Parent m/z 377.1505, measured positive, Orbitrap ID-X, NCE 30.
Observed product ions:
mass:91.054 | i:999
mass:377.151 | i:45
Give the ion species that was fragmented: [M+H]+
Candidate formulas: C12H29N2O7PS (-0.2 ppm), C9H26Cl2N10S (-2.0 ppm), C22H20N2O4 (+2.4 ppm), C16H22F2N2O6 (-3.6 ppm), C19H24ClF3O2 (+4.1 ppm); 57 CHNOPSFCl formulas within 5 ppm
Elemental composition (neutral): C22H20N2O4
MS2 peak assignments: 91.054 C7H7+
Structure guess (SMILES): CC(=O)c1cccc(NC(=O)c2cc(=O)c(OCc3ccccc3)cn2C)c1
